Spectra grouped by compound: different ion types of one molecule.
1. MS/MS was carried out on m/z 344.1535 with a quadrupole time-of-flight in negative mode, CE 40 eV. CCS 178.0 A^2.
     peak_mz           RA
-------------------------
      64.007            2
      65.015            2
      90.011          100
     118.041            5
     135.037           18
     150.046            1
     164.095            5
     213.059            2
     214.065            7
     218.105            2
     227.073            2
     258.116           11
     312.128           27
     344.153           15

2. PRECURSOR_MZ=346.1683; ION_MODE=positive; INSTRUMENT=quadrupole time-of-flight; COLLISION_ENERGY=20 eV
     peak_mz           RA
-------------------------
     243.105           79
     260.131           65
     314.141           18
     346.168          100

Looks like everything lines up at 345.1608 from 344.1535 as [M-H]-; 345.1610 from 346.1683 as [M+H]+ neutral.
FORMULA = C17H20FN5O2
FRAGMENTS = from the [M-H]- precursor, 312.128 C16H15FN5O-, 258.116 C13H13FN5-, 118.041 C6H4N3-
SMILES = COCCC(=O)NCCCc1nn(-c2ccc(F)cc2)c(N)c1C#N
